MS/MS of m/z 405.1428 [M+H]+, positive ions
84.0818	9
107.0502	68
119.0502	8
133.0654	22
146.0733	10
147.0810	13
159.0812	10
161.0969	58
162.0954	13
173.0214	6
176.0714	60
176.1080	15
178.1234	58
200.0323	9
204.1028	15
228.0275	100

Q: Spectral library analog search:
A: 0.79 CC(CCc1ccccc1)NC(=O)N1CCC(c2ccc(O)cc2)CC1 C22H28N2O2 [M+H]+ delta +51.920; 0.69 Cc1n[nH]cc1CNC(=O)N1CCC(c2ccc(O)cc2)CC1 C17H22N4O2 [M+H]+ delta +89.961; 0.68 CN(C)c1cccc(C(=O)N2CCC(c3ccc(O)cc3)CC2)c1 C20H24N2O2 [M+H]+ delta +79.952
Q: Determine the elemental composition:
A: C21H19F3N2O3
Q: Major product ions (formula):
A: 228.0275 C10H5F3NO2+, 200.0323 C9H5F3NO+, 147.0810 C10H11O+, 84.0818 C5H10N+
Q: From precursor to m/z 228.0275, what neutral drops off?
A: C11H15NO
Q: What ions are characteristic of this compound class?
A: 84.0818 = tetrahydropyridinium (piperidine type)
Q: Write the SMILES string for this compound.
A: O=C(c1cc2ccc(OC(F)(F)F)cc2[nH]1)N1CCC(c2ccc(O)cc2)CC1
Q: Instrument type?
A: Bruker timsTOF Pro 2
Q: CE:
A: 40 eV
Q: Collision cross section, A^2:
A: 202.3
